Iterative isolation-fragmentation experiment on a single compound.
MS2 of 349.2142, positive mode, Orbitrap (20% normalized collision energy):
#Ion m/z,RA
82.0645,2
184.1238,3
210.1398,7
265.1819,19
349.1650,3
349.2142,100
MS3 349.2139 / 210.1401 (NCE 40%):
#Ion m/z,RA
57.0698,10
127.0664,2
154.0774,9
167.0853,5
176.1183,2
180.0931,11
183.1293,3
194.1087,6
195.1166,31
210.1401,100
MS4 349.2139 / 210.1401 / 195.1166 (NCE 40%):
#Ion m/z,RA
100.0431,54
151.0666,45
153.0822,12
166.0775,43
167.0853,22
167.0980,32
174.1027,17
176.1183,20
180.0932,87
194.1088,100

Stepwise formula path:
C17H26FN6O+, minus C6H9N3O gives C11H17FN3+, minus CH3 gives C10H14FN3+
Q: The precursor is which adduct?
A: [M+H]+
Q: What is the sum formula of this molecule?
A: C17H25FN6O
Q: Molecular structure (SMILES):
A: Cc1nc(CN2CCN(c3nc(C(C)(C)C)nc(C)c3F)CC2)no1
Q: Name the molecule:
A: 2-tert-butyl-5-fluoro-4-methyl-6-{4-[(5-methyl-1,2,4-oxadiazol-3-yl)methyl]piperazin-1-yl}pyrimidine
